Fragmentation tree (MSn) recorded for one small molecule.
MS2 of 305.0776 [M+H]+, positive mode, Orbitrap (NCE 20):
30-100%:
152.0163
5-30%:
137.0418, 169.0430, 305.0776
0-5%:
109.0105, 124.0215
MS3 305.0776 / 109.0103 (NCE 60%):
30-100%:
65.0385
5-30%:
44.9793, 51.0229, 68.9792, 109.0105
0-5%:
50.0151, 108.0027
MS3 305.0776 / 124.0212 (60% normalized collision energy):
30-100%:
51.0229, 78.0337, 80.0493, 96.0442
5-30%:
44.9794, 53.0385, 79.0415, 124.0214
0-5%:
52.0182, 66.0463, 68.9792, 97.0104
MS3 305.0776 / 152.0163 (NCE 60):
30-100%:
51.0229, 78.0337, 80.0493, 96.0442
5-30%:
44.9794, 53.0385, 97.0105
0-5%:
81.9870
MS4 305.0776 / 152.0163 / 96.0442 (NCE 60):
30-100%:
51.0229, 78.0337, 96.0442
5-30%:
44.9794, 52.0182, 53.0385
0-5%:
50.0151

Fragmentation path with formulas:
C15H17N2OS2+, minus C9H12N2OS gives C6H5S+
C15H17N2OS2+, minus C9H11NOS gives C6H6NS+
C15H17N2OS2+, minus C8H11NS gives C7H6NOS+, minus C2S gives C5H6NO+
Question: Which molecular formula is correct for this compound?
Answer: C15H16N2OS2
Question: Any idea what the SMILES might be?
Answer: CSc1ncccc1C(=O)NCC1(c2ccsc2)CC1
Question: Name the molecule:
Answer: 2-(methylsulfanyl)-N-{[1-(thiophen-3-yl)cyclopropyl]methyl}pyridine-3-carboxamide
